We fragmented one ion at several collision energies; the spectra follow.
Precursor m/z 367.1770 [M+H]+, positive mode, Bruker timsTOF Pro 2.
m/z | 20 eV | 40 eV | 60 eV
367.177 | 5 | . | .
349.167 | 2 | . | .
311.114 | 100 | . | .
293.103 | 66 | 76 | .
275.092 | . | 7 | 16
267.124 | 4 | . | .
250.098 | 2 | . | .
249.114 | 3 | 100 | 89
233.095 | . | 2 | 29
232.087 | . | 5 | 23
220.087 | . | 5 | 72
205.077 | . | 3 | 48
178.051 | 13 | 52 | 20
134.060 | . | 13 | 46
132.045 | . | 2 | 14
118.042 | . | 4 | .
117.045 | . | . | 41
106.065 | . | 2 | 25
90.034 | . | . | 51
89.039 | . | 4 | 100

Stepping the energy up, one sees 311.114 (C16H15N4O3+) lose its lead to 89.039 (C7H5+).
{"fragments": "311.114 C16H15N4O3+; 293.103 C16H13N4O2+; 275.092 C16H11N4O+; 249.114 C15H13N4+; 232.087 C15H10N3+; 220.087 C14H10N3+; 178.051 C9H8NO3+; 134.060 C8H8NO+", "formula": "C20H22N4O3", "smiles": "c1n[nH]c2c(NC(=O)c3ccc(CNC(=O)OC(C)(C)C)cc3)cccc12"}
